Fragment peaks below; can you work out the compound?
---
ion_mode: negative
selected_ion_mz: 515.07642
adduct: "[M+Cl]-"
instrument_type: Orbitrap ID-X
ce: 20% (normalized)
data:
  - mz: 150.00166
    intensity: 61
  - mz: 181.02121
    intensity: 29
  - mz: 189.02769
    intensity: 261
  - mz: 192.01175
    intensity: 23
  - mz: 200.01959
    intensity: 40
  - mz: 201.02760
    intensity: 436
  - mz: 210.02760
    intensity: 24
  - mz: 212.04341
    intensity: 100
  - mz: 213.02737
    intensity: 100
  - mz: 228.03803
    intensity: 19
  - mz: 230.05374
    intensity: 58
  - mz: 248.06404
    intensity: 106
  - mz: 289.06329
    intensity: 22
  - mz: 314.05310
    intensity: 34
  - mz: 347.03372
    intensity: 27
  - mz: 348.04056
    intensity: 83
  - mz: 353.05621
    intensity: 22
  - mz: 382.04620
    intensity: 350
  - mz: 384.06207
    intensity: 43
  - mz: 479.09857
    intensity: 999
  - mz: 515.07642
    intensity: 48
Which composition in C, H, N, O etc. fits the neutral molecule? C21H19F3N4O4S. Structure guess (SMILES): Cc1cc(CSc2ccccc2C(=O)NCCNc2ccc(C(F)(F)F)cc2[N+](=O)[O-])on1.
